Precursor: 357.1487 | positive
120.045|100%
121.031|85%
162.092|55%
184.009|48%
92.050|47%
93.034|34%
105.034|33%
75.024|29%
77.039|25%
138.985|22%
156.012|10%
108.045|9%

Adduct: [M+H]+
Give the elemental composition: C16H24N2O5S
MS2 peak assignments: 162.092 C10H12NO+; 138.985 C6H3O2S+; 120.045 C7H6NO+; 105.034 C7H5O+; 93.034 C6H5O+; 92.050 C6H6N+; 77.039 C6H5+; 75.024 C6H3+
Fragment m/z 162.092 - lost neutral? C6H13NO4S
What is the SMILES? CC(C)NS(=O)(=O)c1ccc(C(=O)N2CCC(CO)C(O)C2)cc1
Instrument: Bruker timsTOF Pro 2
Energy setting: 60 eV
Collision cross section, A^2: 187.8
